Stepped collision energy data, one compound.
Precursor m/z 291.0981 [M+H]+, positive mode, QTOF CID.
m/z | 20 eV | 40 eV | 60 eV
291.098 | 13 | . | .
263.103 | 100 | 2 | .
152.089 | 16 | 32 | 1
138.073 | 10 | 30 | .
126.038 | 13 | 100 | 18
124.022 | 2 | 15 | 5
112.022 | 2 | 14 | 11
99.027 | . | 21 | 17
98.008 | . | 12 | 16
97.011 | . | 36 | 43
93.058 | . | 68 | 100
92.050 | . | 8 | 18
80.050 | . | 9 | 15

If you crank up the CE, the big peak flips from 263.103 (C11H17F2N2OS+) to 93.058 (C6H7N+).
Propose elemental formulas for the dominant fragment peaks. 263.103 C11H17F2N2OS+; 152.089 C6H12F2NO+; 138.073 C5H10F2NO+; 126.038 C6H8NS+; 124.022 C6H6NS+; 112.022 C5H6NS+; 97.011 C5H5S+; 93.058 C6H7N+. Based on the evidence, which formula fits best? C12H16F2N2O2S. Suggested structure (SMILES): O=C1CN(CCOCC(F)F)CCN1c1cccs1.
